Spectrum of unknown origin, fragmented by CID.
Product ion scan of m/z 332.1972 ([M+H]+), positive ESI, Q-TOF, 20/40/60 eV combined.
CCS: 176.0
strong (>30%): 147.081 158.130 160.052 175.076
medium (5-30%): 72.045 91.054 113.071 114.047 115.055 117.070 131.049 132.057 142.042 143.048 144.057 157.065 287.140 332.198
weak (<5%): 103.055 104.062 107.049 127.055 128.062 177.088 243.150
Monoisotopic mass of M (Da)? 331.1896. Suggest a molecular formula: C18H25N3O3. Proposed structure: COc1ccc(C2CC2C(=O)N2CCN(C(=O)N(C)C)CC2)cc1.
